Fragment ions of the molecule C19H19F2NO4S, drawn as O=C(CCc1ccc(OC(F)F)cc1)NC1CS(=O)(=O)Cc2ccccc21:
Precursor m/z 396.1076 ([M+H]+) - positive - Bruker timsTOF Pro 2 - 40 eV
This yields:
s, > 30 %: 117.0706 / 157.0466. m, 5–30 %: 107.0497 / 115.0548 / 131.0499 / 148.0765 / 171.0623 / 176.0825 / 196.0777. w, ≤ 5 %: 121.0655 / 181.0321.
